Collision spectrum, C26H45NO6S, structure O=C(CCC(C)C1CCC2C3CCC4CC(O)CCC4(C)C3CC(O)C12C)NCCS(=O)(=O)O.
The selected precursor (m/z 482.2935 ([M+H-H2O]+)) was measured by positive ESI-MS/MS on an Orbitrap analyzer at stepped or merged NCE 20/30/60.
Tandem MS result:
81.069 (38), 93.069 (33), 105.069 (30), 107.085 (26), 126.021 (100), 133.101 (26), 208.063 (25), 464.283 (33)
